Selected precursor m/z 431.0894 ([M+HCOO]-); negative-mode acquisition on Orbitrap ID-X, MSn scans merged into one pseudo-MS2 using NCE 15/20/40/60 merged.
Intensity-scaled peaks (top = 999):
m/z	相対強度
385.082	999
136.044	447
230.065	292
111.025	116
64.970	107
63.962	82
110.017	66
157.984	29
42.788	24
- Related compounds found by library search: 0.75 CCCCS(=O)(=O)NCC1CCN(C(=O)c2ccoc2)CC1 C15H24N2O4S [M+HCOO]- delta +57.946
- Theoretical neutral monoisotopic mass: 386.0912
- Which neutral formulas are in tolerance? C17H17F3N2O3S (0.0 ppm), C15H19F5N2S2 (+0.6 ppm), C13H23ClN2O7S (-0.7 ppm), C14H18N4O7S (+4.1 ppm); 92 CHNOPSFCl formulas within 5 ppm
- Formula: C17H17F3N2O3S
- So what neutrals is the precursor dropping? CH2O2 (formic acid from the adduct) to 385.082
- Groups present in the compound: amide; sulfonamide; benzene ring; aryl fluoride
- Structure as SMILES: CCC(C)NS(=O)(=O)c1ccc(F)c(C(=O)Nc2ccc(F)c(F)c2)c1
